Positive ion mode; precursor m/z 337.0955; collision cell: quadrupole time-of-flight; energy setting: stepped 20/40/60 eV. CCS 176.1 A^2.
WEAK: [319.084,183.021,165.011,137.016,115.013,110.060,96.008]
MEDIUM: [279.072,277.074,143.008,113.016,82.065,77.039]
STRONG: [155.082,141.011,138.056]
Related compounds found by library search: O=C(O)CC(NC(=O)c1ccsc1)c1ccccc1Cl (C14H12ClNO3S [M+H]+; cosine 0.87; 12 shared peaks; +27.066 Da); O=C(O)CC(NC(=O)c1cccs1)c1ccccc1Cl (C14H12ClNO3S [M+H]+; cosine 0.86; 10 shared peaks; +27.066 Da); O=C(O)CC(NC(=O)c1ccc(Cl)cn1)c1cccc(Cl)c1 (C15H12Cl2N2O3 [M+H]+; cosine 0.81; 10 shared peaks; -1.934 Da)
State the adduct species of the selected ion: [M+H]+
Candidate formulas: C16H17ClN2O4 (+1.6 ppm), C18H8N8 (+3.1 ppm), C13H24Cl2F2OS (-3.2 ppm), C14H21FO4S2 (+5.0 ppm), C10H15F2N6O3P (-8.7 ppm); 95 CHNOPSFCl formulas within 10 ppm
Based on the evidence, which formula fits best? C16H17ClN2O4
Write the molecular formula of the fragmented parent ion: C16H18ClN2O4+
Can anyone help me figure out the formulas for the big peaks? 277.074 C14H14ClN2O2+, 155.082 C7H11N2O2+, 138.056 C7H8NO2+, 113.016 C6H6Cl+, 110.060 C6H8NO+, 82.065 C5H8N+, 77.039 C6H5+
Neutral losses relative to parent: C2H4O2 (acetic acid) to 277.074
Do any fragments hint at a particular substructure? 77.039 = phenyl
What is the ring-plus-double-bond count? 9
Name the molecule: 3-(2-chlorophenyl)-3-{[5-(propan-2-yl)-1,3-oxazol-4-yl]formamido}propanoic acid
Tentative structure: C(C(=O)O)C(NC(=O)c1ncoc1C(C)C)c1ccccc1Cl
